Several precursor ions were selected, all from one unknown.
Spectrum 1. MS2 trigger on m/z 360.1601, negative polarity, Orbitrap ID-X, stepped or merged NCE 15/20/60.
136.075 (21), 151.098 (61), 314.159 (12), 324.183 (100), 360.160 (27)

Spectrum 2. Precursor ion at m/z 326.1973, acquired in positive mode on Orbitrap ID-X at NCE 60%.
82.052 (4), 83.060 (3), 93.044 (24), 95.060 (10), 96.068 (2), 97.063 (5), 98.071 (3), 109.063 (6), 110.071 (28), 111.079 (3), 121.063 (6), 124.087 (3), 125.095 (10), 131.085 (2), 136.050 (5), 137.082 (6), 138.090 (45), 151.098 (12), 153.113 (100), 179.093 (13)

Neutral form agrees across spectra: 325.1907 from 360.1601 as [M+Cl]-, 325.1900 from 326.1973 as [M+H]+.
1. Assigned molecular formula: C18H23N5O
2. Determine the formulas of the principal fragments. from the [M+H]+ precursor, 179.093 C8H11N4O+, 153.113 C7H13N4+, 138.090 C6H10N4+, 110.071 C5H8N3+, 93.044 C5H5N2+
3. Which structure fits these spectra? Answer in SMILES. CC1c2ccccc2CC1NC(=O)Nc1cc(C)nnc1N(C)C
4. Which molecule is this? rac-1-[3-(dimethylamino)-6-methylpyridazin-4-yl]-3-[(1R,2S)-1-methyl-2,3-dihydro-1H-inden-2-yl]urea
